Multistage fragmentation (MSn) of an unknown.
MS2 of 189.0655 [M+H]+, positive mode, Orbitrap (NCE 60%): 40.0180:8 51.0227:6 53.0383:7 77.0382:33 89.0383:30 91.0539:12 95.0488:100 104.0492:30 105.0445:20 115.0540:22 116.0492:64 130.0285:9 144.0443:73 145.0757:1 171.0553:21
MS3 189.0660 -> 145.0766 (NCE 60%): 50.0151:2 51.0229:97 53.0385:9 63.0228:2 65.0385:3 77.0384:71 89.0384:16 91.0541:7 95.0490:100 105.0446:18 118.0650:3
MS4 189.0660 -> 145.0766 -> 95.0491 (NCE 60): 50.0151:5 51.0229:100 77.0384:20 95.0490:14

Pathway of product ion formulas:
C10H9N2O2+ -(CO2)-> C9H9N2+
formula: C10H8N2O2
smiles: O=C(O)c1cn[nH]c1-c1ccccc1
